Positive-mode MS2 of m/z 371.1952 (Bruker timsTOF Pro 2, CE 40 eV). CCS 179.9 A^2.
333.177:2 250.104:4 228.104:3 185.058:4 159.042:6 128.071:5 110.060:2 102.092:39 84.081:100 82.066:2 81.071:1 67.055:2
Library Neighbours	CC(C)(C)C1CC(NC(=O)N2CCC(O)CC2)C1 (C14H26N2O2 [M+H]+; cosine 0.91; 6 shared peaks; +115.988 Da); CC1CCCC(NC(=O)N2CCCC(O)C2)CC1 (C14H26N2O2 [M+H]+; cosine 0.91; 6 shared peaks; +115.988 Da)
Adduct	[M+H]+
Candidate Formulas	C20H29F2O2P (+1.6 ppm), C19H25F3N2O2 (+3.0 ppm), C21H32ClFS (-4.9 ppm), C14H32ClN4O3P (-5.8 ppm); 62 CHNOPSFCl formulas within 10 ppm
Formula	C19H25F3N2O2
Diagnostic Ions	84.081 = tetrahydropyridinium (piperidine type)
Groups	alcohol, urea, benzene ring, piperidine, trifluoromethyl
Smiles	O=C(NCC1(c2cccc(C(F)(F)F)c2)CCCC1)N1CCCC(O)C1
